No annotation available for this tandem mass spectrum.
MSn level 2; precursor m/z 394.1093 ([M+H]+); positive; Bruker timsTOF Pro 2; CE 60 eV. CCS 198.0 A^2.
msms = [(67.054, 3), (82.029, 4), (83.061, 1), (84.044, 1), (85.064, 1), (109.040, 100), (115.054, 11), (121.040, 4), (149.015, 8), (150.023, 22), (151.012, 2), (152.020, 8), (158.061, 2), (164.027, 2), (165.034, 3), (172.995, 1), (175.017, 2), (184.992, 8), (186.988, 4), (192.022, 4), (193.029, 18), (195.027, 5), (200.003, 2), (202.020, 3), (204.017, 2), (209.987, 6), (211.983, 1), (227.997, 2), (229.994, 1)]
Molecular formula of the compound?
C19H21Cl2N3O2
Report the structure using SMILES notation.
Cc1c(C(=O)N2CCc3c(Cl)cc(Cl)cc3C2)cnn1C1CCOCC1
What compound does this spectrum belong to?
5,7-dichloro-2-[5-methyl-1-(oxan-4-yl)-1H-pyrazole-4-carbonyl]-1,2,3,4-tetrahydroisoquinoline
